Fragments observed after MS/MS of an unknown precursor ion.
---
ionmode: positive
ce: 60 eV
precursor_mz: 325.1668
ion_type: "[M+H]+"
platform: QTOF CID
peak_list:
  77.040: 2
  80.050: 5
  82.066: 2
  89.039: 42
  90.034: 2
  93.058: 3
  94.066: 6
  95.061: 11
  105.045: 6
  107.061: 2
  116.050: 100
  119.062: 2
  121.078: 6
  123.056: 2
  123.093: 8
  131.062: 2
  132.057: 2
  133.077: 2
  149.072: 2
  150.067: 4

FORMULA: C18H20N4O2
SMILES: CC1Cc2c(nn(C)c2C(=O)NCc2cccc(C#N)c2)C(C)O1
